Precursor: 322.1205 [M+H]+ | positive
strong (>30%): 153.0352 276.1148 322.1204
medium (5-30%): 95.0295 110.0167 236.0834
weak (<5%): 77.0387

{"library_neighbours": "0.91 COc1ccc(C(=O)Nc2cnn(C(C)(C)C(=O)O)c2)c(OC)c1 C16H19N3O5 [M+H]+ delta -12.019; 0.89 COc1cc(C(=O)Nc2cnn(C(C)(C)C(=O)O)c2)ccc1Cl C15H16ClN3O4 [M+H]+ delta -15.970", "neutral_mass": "321.1125", "formula": "C15H16FN3O4", "fragments": "276.1148 C14H15FN3O2+; 236.0834 C11H11FN3O2+; 153.0352 C8H6FO2+; 95.0295 C6H4F+; 77.0387 C6H5+", "neutral_losses": "CH2O2 (formic acid (or H2O + CO)) to 276.1148", "diagnostic_ions": "77.0387 = phenyl", "groups": "carboxylic acid, amide, methoxy, benzene ring, pyrazole, aryl fluoride", "name": "2-[4-(2-fluoro-4-methoxybenzamido)-1H-pyrazol-1-yl]-2-methylpropanoic acid", "smiles": "COc1ccc(C(=O)Nc2cnn(C(C)(C)C(=O)O)c2)c(F)c1", "instrument": "Bruker timsTOF Pro 2", "collision_energy": "20/40/60 eV combined", "ccs": "177.4"}
